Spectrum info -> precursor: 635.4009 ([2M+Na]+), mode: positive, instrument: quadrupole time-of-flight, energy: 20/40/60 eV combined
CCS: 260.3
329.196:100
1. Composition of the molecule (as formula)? C16H26N4O2
2. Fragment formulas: 329.196 C16H26N4NaO2+
